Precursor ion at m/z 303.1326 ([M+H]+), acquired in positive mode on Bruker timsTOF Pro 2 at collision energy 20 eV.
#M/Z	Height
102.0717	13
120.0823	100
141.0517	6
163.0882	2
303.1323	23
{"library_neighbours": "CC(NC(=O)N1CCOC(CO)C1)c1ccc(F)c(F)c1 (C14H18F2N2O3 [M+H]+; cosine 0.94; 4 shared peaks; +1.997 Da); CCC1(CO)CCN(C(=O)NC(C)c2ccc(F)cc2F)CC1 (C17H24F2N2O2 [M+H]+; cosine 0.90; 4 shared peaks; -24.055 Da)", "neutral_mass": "302.1242", "formula": "C14H17F3N2O2", "precursor_ion": "C14H18F3N2O2+", "groups": "alcohol; urea; benzene ring; pyrrolidine; aryl fluoride", "smiles": "c1cc(C(C)NC(=O)N2CC(F)CC2CO)c(F)cc1F"}
